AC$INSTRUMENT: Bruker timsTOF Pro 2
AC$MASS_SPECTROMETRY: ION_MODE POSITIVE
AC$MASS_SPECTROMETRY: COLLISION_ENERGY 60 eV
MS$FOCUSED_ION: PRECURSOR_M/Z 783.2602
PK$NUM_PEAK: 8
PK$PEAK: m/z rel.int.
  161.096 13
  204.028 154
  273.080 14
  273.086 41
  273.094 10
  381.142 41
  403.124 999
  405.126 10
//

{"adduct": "[2M+Na]+", "formula": "C19H19F3N2O3", "precursor_ion": "C38H38F6N4NaO6+", "smiles": "COc1ccc(C2CCCN2C(=O)c2ccc(OCC(F)(F)F)nc2)cc1"}
